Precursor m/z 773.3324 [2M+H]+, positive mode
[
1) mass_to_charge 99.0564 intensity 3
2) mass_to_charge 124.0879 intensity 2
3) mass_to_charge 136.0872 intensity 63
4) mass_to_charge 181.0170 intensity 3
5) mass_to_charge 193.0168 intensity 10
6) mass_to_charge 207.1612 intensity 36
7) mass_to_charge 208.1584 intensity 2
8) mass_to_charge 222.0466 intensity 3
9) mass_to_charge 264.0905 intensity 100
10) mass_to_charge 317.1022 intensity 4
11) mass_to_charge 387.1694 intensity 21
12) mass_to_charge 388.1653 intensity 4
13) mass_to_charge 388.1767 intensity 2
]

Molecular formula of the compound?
C19H23ClN6O
Annotate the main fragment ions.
387.1694 C19H24ClN6O+, 264.0905 C13H15ClN3O+, 207.1612 C11H19N4+, 193.0168 C9H6ClN2O+, 136.0872 C7H10N3+
Assigned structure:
CCCN(Cc1nnc(-c2ccccc2Cl)o1)Cc1nnc(C2CC2)n1C
Which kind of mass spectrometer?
Bruker timsTOF Pro 2
Energy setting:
60 eV
CCS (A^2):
267.4
